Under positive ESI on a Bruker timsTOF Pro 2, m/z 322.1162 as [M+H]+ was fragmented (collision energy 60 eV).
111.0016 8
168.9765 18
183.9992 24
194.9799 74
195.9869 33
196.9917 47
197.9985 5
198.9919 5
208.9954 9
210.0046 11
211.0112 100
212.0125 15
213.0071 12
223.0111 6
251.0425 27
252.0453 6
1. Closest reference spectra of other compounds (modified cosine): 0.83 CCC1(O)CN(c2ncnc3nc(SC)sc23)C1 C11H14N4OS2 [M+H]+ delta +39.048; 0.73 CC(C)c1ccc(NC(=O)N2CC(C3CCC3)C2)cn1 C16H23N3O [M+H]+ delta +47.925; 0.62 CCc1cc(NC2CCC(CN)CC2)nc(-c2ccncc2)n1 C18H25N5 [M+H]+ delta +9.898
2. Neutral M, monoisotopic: 321.1082
3. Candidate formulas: C11H20N3O6P (-0.2 ppm), C14H19N5S2 (+2.3 ppm), C14H19F3NO2P (-5.1 ppm); 52 CHNOPSFCl formulas within 10 ppm
4. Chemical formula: C14H19N5S2
5. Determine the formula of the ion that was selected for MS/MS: C14H20N5S2+
6. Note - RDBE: 8
7. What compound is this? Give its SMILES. CSc1nc2ncnc(N3CCC(NC4CC4)CC3)c2s1
